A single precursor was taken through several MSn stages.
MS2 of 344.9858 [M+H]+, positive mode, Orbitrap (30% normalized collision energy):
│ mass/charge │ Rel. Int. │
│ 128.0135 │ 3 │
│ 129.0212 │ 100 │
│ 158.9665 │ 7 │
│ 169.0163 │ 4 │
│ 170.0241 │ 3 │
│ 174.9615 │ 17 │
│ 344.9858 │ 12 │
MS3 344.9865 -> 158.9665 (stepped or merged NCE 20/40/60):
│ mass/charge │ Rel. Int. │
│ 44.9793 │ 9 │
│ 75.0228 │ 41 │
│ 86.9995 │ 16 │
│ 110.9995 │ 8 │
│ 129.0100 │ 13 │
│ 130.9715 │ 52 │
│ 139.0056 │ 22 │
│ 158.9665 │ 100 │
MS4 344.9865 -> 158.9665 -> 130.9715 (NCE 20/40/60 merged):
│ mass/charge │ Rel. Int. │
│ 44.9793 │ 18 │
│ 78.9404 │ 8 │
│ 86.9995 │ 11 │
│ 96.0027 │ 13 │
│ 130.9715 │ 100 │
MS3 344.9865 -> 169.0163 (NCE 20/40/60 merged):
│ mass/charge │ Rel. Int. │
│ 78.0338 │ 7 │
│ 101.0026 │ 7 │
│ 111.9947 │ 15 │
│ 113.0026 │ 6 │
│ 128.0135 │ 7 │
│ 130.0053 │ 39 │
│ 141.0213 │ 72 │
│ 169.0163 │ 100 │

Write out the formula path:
C13H11Cl2N2O3S+ -(C7H7ClN2O2)-> C6H4ClOS+ -(CO)-> C5H4ClS+
C13H11Cl2N2O3S+ -(C6H5ClO2S)-> C7H6ClN2O+
Top-ranked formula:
C13H10Cl2N2O3S
Can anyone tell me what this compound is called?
2-[(4-chlorophenyl)sulfonyl]-N-(5-chloro-2-pyridinyl)acetamide
What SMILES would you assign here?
c1(NC(=O)CS(=O)(=O)c2ccc(Cl)cc2)ccc(Cl)cn1
